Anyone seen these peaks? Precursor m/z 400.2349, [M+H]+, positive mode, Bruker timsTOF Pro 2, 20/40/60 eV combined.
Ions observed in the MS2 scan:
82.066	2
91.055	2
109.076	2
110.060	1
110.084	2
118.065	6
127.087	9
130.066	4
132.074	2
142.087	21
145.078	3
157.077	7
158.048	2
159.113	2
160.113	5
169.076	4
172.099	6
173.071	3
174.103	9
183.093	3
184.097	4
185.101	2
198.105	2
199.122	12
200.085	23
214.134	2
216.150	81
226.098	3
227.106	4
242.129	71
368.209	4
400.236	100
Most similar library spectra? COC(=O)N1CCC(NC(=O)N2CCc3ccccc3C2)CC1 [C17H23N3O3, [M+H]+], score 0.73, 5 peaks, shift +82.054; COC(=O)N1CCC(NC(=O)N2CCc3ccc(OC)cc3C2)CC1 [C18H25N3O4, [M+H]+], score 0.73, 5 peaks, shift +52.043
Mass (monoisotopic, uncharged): 399.2270
Formula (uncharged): C21H29N5O3
Resolved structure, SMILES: COC(=O)N1CCC(NC(=O)Nc2cnn(-c3ccccc3C)c2C(C)C)CC1
Identity: methyl 4-({[1-(2-methylphenyl)-5-(propan-2-yl)-1H-pyrazol-4-yl]carbamoyl}amino)piperidine-1-carboxylate
